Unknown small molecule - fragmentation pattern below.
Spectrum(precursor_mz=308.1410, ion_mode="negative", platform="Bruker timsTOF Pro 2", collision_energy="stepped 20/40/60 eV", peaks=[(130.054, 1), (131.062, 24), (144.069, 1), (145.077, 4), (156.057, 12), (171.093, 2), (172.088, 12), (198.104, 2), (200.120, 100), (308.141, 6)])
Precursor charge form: [M-H]-. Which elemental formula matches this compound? C18H19N3O2. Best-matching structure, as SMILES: Cc1ccc2[nH]c(C3CCCN3C(=O)Cc3ccoc3)nc2c1. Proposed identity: 2-(furan-3-yl)-1-[2-(5-methyl-1H-1,3-benzodiazol-2-yl)pyrrolidin-1-yl]ethan-1-one.
